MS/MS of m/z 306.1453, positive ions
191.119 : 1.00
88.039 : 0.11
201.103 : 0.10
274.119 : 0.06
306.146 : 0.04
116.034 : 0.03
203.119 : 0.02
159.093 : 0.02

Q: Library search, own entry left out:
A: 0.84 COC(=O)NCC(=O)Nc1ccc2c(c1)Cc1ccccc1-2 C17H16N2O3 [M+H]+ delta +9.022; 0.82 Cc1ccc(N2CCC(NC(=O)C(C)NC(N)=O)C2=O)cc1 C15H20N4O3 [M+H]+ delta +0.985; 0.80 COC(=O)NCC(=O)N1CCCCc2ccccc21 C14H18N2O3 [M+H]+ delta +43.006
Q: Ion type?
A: [M+H]+
Q: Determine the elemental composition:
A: C15H19N3O4
Q: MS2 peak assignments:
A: 274.119 C14H16N3O3+, 201.103 C12H13N2O+, 191.119 C11H15N2O+, 116.034 C4H6NO3+, 88.039 C3H6NO2+
Q: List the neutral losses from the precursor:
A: CH4O (methanol) to 274.119
Q: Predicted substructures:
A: amide, methoxy, carbamate, benzene ring, indole
Q: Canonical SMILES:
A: COCCn1ccc2cc(NC(=O)CNC(=O)OC)ccc21
Q: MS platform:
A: Bruker timsTOF Pro 2
Q: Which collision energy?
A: 20 eV
Q: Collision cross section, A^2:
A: 174.8
